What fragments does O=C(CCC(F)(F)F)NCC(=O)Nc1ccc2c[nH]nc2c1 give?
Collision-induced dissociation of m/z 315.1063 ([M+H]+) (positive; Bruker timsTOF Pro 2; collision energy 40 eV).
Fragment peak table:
| # | MZ | height |
| ----- | ----- | ----- |
| 1 | 80.0496 | 2 |
| 2 | 97.0266 | 3 |
| 3 | 107.0615 | 7 |
| 4 | 117.0452 | 7 |
| 5 | 125.0212 | 4 |
| 6 | 134.0723 | 100 |
| 7 | 144.0570 | 2 |
| 8 | 146.0717 | 6 |
CCS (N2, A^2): 173.4
